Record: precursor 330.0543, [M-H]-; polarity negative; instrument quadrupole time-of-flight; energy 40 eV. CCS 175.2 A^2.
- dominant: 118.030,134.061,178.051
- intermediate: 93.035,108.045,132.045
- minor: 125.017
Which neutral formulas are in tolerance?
C16H6FN7O (-0.6 ppm), C17H14ClNO4 (+1.3 ppm), C11H9N9O2S (+4.8 ppm); 82 CHNOPSFCl formulas within 10 ppm
State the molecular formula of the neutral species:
C17H14ClNO4
Neutral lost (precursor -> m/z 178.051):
C8H5ClO
Canonical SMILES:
C(C(=O)N1CC(C(=O)O)Oc2ccccc21)c1ccccc1Cl
What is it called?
4-[2-(2-chlorophenyl)acetyl]-3,4-dihydro-2H-1,4-benzoxazine-2-carboxylic acid
